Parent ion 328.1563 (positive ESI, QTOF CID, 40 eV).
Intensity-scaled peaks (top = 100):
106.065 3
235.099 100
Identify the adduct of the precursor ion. [M+H]+
Neutral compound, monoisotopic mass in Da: 327.1484
Formula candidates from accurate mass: C20H17N5 (+1.9 ppm), C13H27Cl2N3O2 (+3.0 ppm), C14H24F3NO2S (+3.2 ppm), C12H27ClN3O3P (+3.6 ppm), C11H25N3O6S (+8.0 ppm); 35 CHNOPSFCl formulas within 10 ppm
Which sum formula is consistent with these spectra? C20H17N5
Which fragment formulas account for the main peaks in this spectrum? 235.099 C14H11N4+, 106.065 C7H8N+
Proposed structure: Cc1cc(NCCc2ccccn2)n2c(nc3ccccc32)c1C#N
